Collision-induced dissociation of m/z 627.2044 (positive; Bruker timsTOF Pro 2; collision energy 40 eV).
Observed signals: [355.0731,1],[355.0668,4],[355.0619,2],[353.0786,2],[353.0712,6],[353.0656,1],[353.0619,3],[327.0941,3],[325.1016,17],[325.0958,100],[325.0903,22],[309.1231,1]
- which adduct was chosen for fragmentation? [2M+Na]+
- exact_mass_neutral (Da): 302.1067
- Give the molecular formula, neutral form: C16H15FN2O3
- Precursor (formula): C32H30F2N4NaO6+
- How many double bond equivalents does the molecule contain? 10
